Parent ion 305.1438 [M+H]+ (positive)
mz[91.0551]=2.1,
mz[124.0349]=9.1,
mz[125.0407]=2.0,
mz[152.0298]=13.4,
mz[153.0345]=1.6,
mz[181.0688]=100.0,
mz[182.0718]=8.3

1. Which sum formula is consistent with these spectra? C15H20N4OS
2. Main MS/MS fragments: 181.0688 C10H13OS+; 124.0349 C7H8S+
3. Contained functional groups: amide; thiophene; pyrimidine
4. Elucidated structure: CCCc1sc(C(=O)NCc2nccc(N)n2)cc1CC
5. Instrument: Bruker timsTOF Pro 2
6. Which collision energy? 40 eV
7. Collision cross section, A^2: 180.6
